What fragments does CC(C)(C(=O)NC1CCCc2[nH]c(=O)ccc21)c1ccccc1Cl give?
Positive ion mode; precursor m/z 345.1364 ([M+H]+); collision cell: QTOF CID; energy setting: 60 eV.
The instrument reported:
strong (>30%): 103.0551 [C8H7+] 130.0661 [C9H8N+] 148.0764 [C9H10NO+]
medium (5-30%): 77.0398 [C6H5+] 120.0814 [C8H10N+] 125.0159 [C7H6Cl+] 128.0501 [C9H6N+] 131.0497 [C9H7O+] 133.0529
weak (<5%): 102.0473 [C8H6+] 105.0708 [C8H9+] 122.0608 [C7H8NO+] 134.0602 [C8H8NO+] 146.0613 [C9H8NO+]
Collision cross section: 181.3
